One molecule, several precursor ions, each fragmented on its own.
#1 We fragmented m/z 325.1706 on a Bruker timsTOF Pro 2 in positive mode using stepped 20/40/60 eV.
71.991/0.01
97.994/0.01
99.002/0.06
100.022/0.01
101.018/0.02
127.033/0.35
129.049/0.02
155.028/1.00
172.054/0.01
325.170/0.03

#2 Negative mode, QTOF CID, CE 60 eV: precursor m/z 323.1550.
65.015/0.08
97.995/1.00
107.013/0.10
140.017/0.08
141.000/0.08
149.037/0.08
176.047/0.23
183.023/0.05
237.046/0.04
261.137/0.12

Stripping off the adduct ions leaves 324.1633 from 325.1706 as [M+H]+; 324.1623 from 323.1550 as [M-H]-.
formula: C15H24N4O2S
fragments: from the [M+H]+ precursor, 155.028 C6H7N2OS+; 127.033 C5H7N2S+; 99.002 C3H3N2S+
smiles: CC(C)(C)C1NC(=O)CCC1NC(=O)c1cnc(NCC)s1
